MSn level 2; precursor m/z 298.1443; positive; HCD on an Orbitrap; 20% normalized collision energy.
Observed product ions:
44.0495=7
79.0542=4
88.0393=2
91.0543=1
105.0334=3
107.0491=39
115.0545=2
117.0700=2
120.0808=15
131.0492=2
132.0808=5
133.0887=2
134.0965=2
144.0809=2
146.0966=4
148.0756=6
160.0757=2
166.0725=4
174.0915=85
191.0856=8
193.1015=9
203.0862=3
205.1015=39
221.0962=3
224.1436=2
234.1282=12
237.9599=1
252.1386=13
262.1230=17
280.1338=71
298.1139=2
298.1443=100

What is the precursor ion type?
[M+H]+
Enter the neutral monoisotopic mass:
297.1365
Q: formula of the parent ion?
C18H20NO3+
Which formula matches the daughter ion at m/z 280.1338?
C18H18NO2+
Parent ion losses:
H2O (water) to 280.1338
Molecular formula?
C18H19NO3
Rings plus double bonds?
10
Groups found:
lactam; alcohol; benzene ring
SMILES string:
c1cccc(C2C(O)C(=O)N(C)C2C(O)c2ccccc2)c1
Proper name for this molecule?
L-Clausenamide
Which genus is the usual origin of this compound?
Clausena
